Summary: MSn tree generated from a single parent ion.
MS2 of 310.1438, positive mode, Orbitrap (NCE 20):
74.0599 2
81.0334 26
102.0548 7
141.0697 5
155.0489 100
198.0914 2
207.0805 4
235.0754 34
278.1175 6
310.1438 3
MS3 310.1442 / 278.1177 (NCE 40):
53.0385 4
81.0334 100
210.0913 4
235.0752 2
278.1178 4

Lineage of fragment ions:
C19H20NO3+, minus CH4O gives C18H16NO2+
Q: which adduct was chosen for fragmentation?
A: [M+H]+
Q: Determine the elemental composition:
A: C19H19NO3
Q: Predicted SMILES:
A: COCCN(Cc1ccoc1)C(=O)c1cccc2ccccc12
